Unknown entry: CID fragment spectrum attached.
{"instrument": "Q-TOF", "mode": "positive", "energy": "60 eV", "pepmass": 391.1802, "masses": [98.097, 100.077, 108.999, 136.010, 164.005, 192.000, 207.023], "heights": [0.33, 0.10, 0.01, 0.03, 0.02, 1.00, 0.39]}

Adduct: [M+H]+
Predicted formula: C19H26N4O3S
Substructure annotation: methoxy; tertiary amine; urea; benzene ring; piperidine; morpholine; thiazole
Annotated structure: COc1cccc2sc(NC(=O)N3CCC(CN4CCOCC4)CC3)nc12
